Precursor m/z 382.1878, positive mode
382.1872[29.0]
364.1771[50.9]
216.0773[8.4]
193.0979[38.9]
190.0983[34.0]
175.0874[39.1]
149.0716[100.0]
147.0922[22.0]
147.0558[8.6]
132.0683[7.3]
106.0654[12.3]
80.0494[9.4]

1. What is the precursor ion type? [M+H]+
2. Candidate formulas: C20H23N5O3 (+1.1 ppm), C18H28N3O4P (-3.2 ppm), C18H22F3N5O (+7.6 ppm), C17H33ClNO4P (-8.0 ppm), C14H27F4NO6 (+8.1 ppm); 59 CHNOPSFCl formulas within 10 ppm
3. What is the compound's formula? C20H23N5O3
4. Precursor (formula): C20H24N5O3+
5. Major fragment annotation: 364.1771 C20H22N5O2+, 193.0979 C10H13N2O2+, 190.0983 C10H12N3O+, 175.0874 C10H11N2O+, 149.0716 C8H9N2O+
6. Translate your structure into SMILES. CC1Cc2c(nn(C)c2C(=O)N(C)Cc2nc3ccccc3c(=O)[nH]2)C(C)O1
7. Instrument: Bruker timsTOF Pro 2
8. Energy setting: stepped 20/40/60 eV
9. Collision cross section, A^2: 196.8
